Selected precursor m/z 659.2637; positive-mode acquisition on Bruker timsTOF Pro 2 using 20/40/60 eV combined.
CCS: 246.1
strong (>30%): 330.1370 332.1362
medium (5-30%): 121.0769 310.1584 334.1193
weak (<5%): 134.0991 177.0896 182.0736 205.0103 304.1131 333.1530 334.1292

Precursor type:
[2M+H]+
Which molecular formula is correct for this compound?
C18H20ClN3O
What's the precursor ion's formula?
C36H41Cl2N6O2+
Please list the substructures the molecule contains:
amide, benzene ring, pyrazole, aryl chloride
Inferred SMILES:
O=C(NC1(Cc2cccc(Cl)c2)CC1)C1CCCc2[nH]ncc21
